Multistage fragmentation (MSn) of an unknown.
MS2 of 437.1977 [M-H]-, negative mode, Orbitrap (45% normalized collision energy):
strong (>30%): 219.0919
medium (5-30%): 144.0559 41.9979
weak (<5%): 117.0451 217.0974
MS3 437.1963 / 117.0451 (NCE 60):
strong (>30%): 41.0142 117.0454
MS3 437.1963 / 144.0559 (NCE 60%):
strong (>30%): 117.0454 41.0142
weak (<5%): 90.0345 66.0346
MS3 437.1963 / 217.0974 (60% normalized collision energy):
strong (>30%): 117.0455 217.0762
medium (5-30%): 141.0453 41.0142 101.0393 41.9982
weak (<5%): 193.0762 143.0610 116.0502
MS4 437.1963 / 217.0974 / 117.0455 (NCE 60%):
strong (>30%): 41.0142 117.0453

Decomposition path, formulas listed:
C27H25N4O2-, minus C20H20N2O2 gives C7H5N2-
C27H25N4O2-, minus C19H19NO2 gives C8H6N3-
C27H25N4O2-, minus C15H12N2 gives C12H13N2O2-, minus C5H8O2 gives C7H5N2-
1. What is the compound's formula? C27H26N4O2
2. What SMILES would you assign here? COCCn1cc(C(=O)NC(Cc2ccccc2)c2nc3ccccc3[nH]2)c2ccccc21
